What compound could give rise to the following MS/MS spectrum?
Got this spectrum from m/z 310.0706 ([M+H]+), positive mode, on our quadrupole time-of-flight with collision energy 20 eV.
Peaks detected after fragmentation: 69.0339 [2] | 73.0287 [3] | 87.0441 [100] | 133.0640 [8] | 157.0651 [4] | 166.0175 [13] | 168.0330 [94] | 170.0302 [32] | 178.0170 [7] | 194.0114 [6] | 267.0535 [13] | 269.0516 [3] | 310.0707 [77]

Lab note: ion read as [M+H]+, so M = 310.0706 - 1.0073 = 309.0633 Da.
formula_candidates=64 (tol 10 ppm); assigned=C12H12ClN5O3; error=+1.5 ppm; rdbe=9
Proposed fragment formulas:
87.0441 C4H7O2+, loss of C8H6ClN5O
73.0287 C3H5O2+, loss of C9H8ClN5O
Assigned: N-[2-chloro-5-(1H-1,2,3,4-tetrazol-1-yl)phenyl]-1,4-dioxane-2-carboxamide / C12H12ClN5O3 / O=C(Nc1cc(-n2cnnn2)ccc1Cl)C1COCCO1
